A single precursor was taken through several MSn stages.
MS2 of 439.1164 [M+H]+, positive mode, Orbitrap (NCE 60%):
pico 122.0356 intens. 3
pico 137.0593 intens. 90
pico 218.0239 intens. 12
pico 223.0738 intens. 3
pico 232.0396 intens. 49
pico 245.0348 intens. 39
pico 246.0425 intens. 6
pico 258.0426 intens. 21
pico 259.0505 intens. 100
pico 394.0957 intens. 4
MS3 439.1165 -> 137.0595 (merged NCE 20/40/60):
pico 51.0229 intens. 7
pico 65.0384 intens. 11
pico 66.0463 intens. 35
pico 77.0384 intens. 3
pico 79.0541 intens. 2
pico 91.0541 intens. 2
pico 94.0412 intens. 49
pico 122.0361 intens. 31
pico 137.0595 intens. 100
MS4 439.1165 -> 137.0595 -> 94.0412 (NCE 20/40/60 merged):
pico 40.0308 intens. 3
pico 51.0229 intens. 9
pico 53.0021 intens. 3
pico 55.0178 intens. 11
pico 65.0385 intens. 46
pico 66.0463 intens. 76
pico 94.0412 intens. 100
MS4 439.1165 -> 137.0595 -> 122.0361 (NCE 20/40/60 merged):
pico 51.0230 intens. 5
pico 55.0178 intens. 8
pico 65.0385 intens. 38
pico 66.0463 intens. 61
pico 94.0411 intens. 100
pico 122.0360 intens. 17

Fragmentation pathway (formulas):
C22H20ClN4O4+ -(C14H11ClN4O2)-> C8H9O2+ -(C2H3O)-> C6H6O+
C22H20ClN4O4+ -(C14H11ClN4O2)-> C8H9O2+ -(CH3)-> C7H6O2+
FORMULA: C22H19ClN4O4
SMILES: COc1cc(CNc2ccc(Cl)c(-c3nc4ncccc4o3)c2)ccc1OCC(N)=O
